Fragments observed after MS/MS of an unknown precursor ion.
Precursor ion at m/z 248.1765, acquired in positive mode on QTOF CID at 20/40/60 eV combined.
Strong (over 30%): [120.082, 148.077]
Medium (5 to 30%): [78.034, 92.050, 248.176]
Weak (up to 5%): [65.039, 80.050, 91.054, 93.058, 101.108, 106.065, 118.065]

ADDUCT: [M+H]+
FORMULA: C14H21N3O
RDBE: 6
SMILES: CC1CN(C(=O)CCCc2ccccn2)CCN1
